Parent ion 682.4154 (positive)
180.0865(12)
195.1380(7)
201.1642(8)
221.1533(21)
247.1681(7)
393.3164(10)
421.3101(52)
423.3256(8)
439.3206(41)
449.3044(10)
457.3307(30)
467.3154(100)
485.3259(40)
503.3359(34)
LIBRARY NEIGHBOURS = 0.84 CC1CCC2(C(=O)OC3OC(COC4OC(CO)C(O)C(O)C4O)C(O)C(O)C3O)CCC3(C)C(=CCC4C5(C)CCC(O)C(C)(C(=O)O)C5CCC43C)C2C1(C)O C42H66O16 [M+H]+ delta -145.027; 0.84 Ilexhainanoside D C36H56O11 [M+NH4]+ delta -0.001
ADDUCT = [M+NH4]+
NEUTRAL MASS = 664.3823
FORMULA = C36H56O11
FRAGMENTS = 467.3154 C30H43O4+; 439.3206 C29H43O3+; 421.3101 C29H41O2+
CLASS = Terpene glycosides
SMILES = CC1CCC2(C(=O)OC3OC(CO)C(O)C(O)C3O)CCC3(C)C(=CCC4C5(C)CCC(O)C(C)(C(=O)O)C5CCC43C)C2C1(C)O
NAME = Ilexsaponin A1
MAIN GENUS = Ilex
INSTRUMENT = Orbitrap ID-X
COLLISION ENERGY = NCE 20%
